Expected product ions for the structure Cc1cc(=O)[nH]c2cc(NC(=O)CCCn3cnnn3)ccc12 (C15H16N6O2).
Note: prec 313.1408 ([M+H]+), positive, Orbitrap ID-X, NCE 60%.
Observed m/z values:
#MZ,I(rel)
175.086,32
173.071,100
157.076,21
146.060,40
145.076,11
130.065,24
69.033,6
56.049,6
